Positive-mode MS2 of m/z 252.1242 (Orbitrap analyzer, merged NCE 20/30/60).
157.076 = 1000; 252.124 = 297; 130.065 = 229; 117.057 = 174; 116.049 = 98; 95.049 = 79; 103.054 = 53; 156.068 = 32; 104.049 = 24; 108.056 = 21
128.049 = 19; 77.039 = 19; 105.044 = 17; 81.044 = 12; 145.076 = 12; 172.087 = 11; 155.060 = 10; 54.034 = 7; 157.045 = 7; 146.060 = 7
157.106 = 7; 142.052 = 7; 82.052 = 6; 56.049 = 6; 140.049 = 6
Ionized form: [M+H]+
Theoretical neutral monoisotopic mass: 251.1171
Which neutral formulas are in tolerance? C10H18FNO5 (+0.1 ppm), C14H13N5 (-0.7 ppm), C11H22FNS2 (-3.4 ppm); 4 CHNOPSFCl formulas within 5 ppm
What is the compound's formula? C14H13N5
Structure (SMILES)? c1ccc(-n2ccc(CNc3cnccn3)n2)cc1
